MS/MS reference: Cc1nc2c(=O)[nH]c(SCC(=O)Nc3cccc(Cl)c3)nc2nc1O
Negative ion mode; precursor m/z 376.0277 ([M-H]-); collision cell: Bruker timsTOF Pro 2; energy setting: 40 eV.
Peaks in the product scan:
  Masse 134.0357 Int. 2
  Masse 150.0310 Int. 3
  Masse 151.0067 Int. 97
  Masse 177.0417 Int. 82 (C7H5N4O2-)
  Masse 193.0372 Int. 4
  Masse 209.0135 Int. 34 (C7H5N4O2S-)
  Masse 221.0138 Int. 6 (C8H5N4O2S-)
  Masse 223.0295 Int. 28 (C8H7N4O2S-)
  Masse 249.0079 Int. 5
  Masse 302.0450 Int. 100
CCS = 185.0
